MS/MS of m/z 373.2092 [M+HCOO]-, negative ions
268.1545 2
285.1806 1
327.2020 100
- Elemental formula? C15H28N4O4
- What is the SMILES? CCC(CC)C(NC(C)=O)C1C(N=C(N)N)CC(C(=O)O)C1O
- Library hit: Peramivir
- Instrument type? Orbitrap ID-X
- Collision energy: 15% (normalized)
